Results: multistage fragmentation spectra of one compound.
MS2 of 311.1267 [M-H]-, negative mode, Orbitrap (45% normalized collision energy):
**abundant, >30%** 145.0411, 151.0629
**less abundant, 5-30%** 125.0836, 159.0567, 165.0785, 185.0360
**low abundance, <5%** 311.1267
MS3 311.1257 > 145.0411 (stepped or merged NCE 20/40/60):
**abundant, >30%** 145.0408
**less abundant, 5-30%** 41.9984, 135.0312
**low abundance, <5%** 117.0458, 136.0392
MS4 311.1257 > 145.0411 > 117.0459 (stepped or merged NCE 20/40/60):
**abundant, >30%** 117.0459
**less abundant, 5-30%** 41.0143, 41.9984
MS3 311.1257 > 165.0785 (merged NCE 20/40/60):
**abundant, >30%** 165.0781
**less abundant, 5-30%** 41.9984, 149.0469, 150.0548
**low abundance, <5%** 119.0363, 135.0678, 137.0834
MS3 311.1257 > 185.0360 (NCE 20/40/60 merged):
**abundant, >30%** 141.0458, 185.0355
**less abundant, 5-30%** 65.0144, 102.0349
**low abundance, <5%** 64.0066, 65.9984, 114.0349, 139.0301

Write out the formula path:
C15H15N6O2- -(C7H10N4O)-> C8H5N2O- -(CO)-> C7H5N2-
C15H15N6O2- -(C8H6N2O)-> C7H9N4O-
C15H15N6O2- -(C5H10N4)-> C10H5N2O2-
FORMULA	C15H16N6O2
NAME	N-(5-isopropyl-1H-1,2,4-triazol-3-yl)-2-(4-oxo-3(4H)-quinazolinyl)acetamide
SMILES	CC(C)c1nc(NC(=O)Cn2cnc3ccccc3c2=O)n[nH]1
